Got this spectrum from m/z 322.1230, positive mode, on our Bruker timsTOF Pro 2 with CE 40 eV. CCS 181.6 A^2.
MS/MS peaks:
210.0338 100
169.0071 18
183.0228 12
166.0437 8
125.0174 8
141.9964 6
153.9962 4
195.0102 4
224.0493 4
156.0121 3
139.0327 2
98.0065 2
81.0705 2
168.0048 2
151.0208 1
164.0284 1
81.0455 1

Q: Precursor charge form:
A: [M+H]+
Q: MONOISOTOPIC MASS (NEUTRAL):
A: 321.1147
Q: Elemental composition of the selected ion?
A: C15H20N3O3S+
Q: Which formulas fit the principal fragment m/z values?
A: 210.0338 C8H8N3O2S+, 195.0102 C9H7O3S+, 166.0437 C7H8N3S+, 153.9962 C6H4NO2S+, 141.9964 C5H4NO2S+
Q: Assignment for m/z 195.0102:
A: C9H7O3S+
Q: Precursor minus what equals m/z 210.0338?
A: C7H12O
Q: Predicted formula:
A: C15H19N3O3S
Q: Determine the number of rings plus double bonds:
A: 8
Q: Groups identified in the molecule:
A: ester; methoxy; pyrazole; thiazole
Q: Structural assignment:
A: COC1CCCCC1OC(=O)c1cnc(-c2cnn(C)c2)s1
